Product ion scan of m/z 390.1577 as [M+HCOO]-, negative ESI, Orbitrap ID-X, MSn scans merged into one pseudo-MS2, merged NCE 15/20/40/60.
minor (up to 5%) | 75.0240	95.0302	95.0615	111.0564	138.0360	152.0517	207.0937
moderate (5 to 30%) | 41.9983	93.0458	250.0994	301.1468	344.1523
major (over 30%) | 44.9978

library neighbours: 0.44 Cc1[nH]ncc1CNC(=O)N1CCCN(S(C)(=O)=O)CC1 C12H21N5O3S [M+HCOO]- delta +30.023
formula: C17H20FN5O2
neutral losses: CH2O2 (formic acid from the adduct) to 344.1523
diagnostic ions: 41.9983 = cyanate
smiles: Cc1[nH]ncc1CNC(=O)N1CCN(C(=O)c2cccc(F)c2)CC1
name: 4-(3-fluorobenzoyl)-N-[(3-methyl-1H-pyrazol-4-yl)methyl]piperazine-1-carboxamide
